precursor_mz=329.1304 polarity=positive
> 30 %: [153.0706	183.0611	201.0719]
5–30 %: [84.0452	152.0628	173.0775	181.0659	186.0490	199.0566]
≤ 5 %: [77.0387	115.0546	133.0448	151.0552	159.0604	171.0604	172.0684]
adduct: [M+H]+
candidate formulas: C18H17FN2O3 (+2.4 ppm), C13H18ClFN6O (+5.1 ppm), C16H25O3PS (-9.4 ppm); 62 CHNOPSFCl formulas within 10 ppm
formula: C18H17FN2O3
precursor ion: C18H18FN2O3+
fragments: 201.0719 C13H10FO+; 183.0611 C13H8F+; 173.0775 C12H10F+
smiles: O=C1CCC(C(=O)NCc2ccccc2Oc2ccccc2F)N1
name: N-{[2-(2-fluorophenoxy)phenyl]methyl}-5-oxopyrrolidine-2-carboxamide
instrument: Bruker timsTOF Pro 2
collision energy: 40 eV
ccs: 169.2
